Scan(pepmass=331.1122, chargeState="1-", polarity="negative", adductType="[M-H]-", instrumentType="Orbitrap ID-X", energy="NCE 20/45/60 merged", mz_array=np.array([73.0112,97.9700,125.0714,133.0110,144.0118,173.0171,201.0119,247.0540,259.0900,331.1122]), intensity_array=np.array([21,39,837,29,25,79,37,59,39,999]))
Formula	C17H20N2O3S
Smiles	CCCCC(=O)Nc1nc(-c2ccccc2)c(C(=O)OCC)s1
